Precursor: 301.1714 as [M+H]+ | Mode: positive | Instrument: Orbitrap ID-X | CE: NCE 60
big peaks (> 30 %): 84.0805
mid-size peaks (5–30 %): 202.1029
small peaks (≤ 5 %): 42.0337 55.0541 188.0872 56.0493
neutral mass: 300.1638
precursor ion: C18H22FN2O+
fragments: 202.1029 C13H13FN+, 84.0805 C5H10N+, 42.0337 C2H4N+
formula: C18H21FN2O
rdbe: 9
class: Substituted pyrroles
groups: ketone, tertiary amine, benzene ring, pyrrolidine, aryl fluoride
smiles: Cc1cc(C(=O)CN2CCCC2)c(C)n1-c1ccc(F)cc1
